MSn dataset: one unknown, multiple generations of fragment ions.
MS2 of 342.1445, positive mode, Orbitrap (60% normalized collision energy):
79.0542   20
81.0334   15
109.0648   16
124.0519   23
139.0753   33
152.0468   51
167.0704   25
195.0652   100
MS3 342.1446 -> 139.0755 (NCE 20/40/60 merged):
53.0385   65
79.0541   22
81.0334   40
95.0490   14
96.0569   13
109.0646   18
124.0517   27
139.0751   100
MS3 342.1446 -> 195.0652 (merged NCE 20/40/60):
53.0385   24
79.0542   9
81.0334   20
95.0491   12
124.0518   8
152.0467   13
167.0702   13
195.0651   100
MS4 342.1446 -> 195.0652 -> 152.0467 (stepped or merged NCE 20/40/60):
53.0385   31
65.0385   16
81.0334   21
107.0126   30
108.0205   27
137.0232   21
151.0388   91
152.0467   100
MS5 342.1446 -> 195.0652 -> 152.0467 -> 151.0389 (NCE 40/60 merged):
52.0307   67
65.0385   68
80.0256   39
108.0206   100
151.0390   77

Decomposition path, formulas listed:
C18H20N3O4+ -(C10H9N3O2)-> C8H11O2+
C18H20N3O4+ -(C8H9N3)-> C10H11O4+ -(C2H3O)-> C8H8O3+ -(H)-> C8H7O3+
- What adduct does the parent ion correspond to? [M+H]+
- What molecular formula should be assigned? C18H19N3O4
- SMILES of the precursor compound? COc1cc(C(=O)Nc2nc3ccccc3n2C)cc(OC)c1OC
